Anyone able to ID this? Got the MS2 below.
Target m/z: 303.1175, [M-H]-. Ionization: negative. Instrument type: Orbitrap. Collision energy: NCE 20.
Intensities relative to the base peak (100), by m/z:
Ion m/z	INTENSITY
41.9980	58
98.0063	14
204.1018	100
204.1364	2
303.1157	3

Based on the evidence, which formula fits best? C16H20N2O2S. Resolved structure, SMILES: CC(O)(CCc1ccccc1)CNC(=O)Nc1cccs1.
